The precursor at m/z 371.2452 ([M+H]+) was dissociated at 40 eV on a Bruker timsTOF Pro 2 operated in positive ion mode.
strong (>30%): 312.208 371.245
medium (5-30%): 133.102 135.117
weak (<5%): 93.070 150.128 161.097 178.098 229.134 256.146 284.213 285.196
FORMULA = C21H30N4O2
GROUPS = amide, pyrimidine
SMILES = CC(=O)NC12CC3CC(C1)CC(C(=O)Nc1cnc(C(C)(C)C)nc1)(C3)C2
